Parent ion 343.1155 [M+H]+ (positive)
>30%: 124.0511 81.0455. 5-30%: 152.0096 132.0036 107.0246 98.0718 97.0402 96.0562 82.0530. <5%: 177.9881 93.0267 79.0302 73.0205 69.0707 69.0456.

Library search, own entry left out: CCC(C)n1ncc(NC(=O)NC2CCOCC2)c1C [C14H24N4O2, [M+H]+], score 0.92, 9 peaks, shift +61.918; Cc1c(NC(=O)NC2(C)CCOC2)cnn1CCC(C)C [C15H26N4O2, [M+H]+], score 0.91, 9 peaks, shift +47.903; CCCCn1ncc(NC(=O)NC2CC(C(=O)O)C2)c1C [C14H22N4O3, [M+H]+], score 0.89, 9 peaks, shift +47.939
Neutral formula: C13H16F2N6OS
Assign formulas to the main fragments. 152.0096 C3H4F2N3S+; 124.0511 C5H6N3O+; 107.0246 C5H3N2O+; 98.0718 C4H8N3+; 82.0530 C4H6N2+
What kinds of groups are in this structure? urea; pyrazole
Putative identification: 3-(1-cyclopentyl-5-methyl-1H-pyrazol-4-yl)-1-[5-(difluoromethyl)-1,3,4-thiadiazol-2-yl]urea
Can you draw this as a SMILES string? Cc1c(NC(=O)Nc2nnc(C(F)F)s2)cnn1C1CCCC1
MS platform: Bruker timsTOF Pro 2
Which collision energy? 60 eV
CCS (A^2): 183.2
